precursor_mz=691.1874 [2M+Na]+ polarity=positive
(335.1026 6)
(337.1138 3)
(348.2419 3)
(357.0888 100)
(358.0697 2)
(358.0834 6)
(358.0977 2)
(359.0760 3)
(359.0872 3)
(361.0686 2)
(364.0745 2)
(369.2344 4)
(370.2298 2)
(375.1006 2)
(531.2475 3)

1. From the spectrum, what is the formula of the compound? C16H18N2O4S
2. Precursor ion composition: C32H36N4NaO8S2+
3. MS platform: Bruker timsTOF Pro 2
4. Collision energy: 20/40/60 eV combined
5. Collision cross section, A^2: 255.4
